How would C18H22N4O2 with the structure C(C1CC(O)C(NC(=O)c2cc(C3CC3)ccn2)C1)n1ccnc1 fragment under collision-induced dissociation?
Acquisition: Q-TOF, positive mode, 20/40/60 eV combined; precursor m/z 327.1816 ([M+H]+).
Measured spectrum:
77.0398 2
79.0557 2
91.0554 7
97.0660 2
116.0502 2
117.0582 3
118.0663 51
136.0768 3
145.0772 12
146.0627 9
163.0877 8
241.1347 14
259.1454 13
327.1825 100
